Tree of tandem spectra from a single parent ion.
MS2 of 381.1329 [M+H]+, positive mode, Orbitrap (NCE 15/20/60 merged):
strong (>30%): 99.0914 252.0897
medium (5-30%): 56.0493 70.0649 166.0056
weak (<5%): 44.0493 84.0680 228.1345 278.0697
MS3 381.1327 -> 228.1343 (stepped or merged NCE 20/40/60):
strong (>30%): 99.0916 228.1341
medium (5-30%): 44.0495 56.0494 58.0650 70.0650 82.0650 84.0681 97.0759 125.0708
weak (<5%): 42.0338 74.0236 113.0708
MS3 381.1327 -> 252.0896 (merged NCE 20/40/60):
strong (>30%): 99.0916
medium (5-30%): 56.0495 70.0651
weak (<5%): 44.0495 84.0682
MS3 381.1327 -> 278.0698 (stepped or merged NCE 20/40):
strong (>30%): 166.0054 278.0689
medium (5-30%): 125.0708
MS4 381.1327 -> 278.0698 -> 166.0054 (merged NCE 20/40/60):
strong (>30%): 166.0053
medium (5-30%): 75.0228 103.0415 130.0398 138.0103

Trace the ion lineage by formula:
C17H22ClN4O4+ -(C7H4ClNO)-> C10H18N3O3+
C17H22ClN4O4+ -(C5H7NO3)-> C12H15ClN3O+
C17H22ClN4O4+ -(C4H9NO2)-> C13H13ClN3O2+ -(C5H8N2O)-> C8H5ClNO+
Anyone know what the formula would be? C17H21ClN4O4. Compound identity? ETHYL 2-({4-[(6-CHLORO-1,3-BENZOXAZOL-2-YL)METHYL]PIPERAZINE-1-CARBONYL}AMINO)ACETATE. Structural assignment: CCOC(=O)CNC(=O)N1CCN(Cc2nc3ccc(Cl)cc3o2)CC1.
